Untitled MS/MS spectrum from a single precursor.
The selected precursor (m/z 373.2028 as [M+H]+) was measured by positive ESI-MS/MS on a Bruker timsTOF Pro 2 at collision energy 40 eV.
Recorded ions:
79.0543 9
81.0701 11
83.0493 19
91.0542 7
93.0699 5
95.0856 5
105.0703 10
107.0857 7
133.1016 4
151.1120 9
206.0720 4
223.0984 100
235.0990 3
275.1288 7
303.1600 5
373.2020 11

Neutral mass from [M+H]+: 373.2028 - 1.0073 = 372.1955 Da.
60 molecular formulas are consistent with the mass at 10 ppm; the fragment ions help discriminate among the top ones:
C20H33FOS2 -0.4 ppm, 98%
C23H24N4O +1.4 ppm, 100%
C19H29FO6 +1.9 ppm, 95%
C21H29N2O2P -3.1 ppm, 94%
C18H30FN2O3P -6.1 ppm, 94%
Fragment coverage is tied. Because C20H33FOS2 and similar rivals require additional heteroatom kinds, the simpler C23H24N4O is chosen (+1.4 ppm; RDBE 14).
Taking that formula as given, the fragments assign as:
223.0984 C13H11N4+, loss of C10H14O
105.0703 C8H9+, loss of C15H16N4O
83.0493 C5H7O+, loss of C18H18N4
81.0701 C6H9+, loss of C17H16N4O
79.0543 C6H7+, loss of C17H18N4O
So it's C1COC2C1C(Nc1nc(-c3cccnc3)nc3ccccc13)C21CCCC1, which fits C23H24N4O.
